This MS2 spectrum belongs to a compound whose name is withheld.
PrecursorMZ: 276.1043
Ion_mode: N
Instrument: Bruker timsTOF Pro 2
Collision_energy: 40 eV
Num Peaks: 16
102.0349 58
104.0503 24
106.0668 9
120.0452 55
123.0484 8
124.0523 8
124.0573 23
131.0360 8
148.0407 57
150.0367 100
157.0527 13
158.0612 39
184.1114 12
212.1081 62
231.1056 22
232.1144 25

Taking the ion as [M-H]-, the neutral mass is 276.1043 + 1.0073 = 277.1116 Da.
Elemental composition C15H16FNO3 (+0.6 ppm, RDBE 8), picked from 22 formulas within 10 ppm.
Fragments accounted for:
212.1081 C14H14NO-, loss of CHFO2
150.0367 C8H5FNO-, loss of C7H10O2
148.0407 C8H6NO2-, loss of C7H9FO
120.0452 C7H6NO-, loss of C8H9FO2
102.0349 C7H4N-, loss of C8H11FO3
Pieces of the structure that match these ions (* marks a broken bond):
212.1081 *Cc1ccc(NC(=O)C2CC=CCC2)cc1*
148.0407 *Nc1ccc(CC(=O)O)c(*)c1
Record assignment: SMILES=c1c(NC(=O)C2CC=CCC2)ccc(CC(=O)O)c1F; formula=C15H16FNO3
